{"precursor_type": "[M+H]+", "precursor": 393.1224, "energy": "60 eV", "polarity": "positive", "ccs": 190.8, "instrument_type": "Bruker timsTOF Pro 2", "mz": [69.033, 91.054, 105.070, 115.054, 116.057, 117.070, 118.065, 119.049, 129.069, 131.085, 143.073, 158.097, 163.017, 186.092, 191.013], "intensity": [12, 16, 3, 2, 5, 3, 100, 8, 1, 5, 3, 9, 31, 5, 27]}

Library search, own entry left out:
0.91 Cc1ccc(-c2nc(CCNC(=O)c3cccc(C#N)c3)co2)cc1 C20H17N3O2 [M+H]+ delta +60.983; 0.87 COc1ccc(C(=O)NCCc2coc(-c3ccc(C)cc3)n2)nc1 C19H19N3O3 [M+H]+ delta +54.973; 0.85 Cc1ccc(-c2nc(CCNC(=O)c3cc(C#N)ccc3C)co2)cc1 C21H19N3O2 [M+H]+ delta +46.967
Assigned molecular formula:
C20H16F4N2O2
Interpreted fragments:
163.017 C7H3F4+; 158.097 C11H12N+; 118.065 C8H8N+; 91.054 C7H7+
What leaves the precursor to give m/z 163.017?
C13H14N2O2
Give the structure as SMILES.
Cc1ccc(-c2nc(CCNC(=O)c3ccc(C(F)(F)F)c(F)c3)co2)cc1
